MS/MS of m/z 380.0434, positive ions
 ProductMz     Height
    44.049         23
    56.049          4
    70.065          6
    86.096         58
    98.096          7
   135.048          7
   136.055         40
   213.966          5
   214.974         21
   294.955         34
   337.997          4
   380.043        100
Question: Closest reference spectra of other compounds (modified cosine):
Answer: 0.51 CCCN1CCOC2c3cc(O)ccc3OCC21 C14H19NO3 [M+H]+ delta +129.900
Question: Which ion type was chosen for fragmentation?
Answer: [M+H]+
Question: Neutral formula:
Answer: C13H19BrFN3O2S
Question: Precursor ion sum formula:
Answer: C13H20BrFN3O2S+
Question: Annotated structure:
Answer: C1CN(c2c(F)cc(S(N)(=O)=O)cc2Br)CCN1CCC
Question: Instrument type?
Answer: Orbitrap ID-X
Question: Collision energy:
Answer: merged NCE 20/45/60
